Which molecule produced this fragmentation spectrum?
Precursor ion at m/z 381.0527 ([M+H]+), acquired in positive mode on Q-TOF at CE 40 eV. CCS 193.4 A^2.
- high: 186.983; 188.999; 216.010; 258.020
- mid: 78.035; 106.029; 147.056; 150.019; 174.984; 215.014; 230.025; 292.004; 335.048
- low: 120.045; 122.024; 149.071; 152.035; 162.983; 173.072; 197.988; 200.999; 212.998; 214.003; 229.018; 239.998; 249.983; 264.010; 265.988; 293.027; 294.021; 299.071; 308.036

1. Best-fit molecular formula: C16H14Cl2N4O3
2. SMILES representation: O=C(O)c1ccc(C(=O)N2CCN(c3ncc(Cl)cc3Cl)CC2)cn1
